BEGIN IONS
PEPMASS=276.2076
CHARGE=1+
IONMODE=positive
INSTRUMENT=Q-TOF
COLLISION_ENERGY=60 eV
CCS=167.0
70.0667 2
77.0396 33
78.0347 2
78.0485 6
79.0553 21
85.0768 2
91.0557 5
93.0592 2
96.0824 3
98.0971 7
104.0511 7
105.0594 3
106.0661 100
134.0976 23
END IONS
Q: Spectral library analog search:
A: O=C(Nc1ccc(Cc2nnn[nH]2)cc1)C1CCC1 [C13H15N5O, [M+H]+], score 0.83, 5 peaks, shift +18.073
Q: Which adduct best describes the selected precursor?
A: [M+H]+
Q: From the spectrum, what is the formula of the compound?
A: C16H25N3O
Q: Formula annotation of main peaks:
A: 134.0976 C9H12N+; 106.0661 C7H8N+; 104.0511 C7H6N+; 98.0971 C6H12N+; 91.0557 C7H7+; 79.0553 C6H7+; 78.0485 C6H6+; 77.0396 C6H5+
Q: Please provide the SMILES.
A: O=C(CN(CC)c1ccccc1)NC1CCCN(C)C1
